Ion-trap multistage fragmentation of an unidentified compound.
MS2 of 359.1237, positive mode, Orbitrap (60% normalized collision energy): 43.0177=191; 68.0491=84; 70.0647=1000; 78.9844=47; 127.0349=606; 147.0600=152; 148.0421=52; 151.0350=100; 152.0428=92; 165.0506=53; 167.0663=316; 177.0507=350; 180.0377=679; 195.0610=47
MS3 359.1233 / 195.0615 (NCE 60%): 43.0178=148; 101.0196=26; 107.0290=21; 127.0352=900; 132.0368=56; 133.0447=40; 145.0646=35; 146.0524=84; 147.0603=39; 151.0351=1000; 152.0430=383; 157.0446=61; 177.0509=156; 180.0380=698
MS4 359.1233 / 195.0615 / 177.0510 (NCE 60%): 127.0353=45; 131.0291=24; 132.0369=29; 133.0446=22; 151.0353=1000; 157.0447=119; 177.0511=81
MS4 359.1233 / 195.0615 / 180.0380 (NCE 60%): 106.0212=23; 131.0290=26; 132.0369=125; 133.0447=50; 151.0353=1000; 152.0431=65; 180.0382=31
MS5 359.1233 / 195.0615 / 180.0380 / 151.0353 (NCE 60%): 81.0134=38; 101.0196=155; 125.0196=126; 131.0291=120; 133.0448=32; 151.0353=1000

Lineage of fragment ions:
C16H21F2N2O3S+, minus C5H12N2O2S gives C11H9F2O+, minus H2O gives C11H7F2+
C16H21F2N2O3S+, minus C5H12N2O2S gives C11H9F2O+, minus CH3 gives C10H6F2O+, minus CHO gives C9H5F2+
Anyone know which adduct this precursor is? [M+H]+. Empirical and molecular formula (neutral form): C16H20F2N2O3S. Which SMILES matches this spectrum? CC1(c2ccc(F)c(F)c2)CC1C(=O)NC1CC(NS(C)(=O)=O)C1.
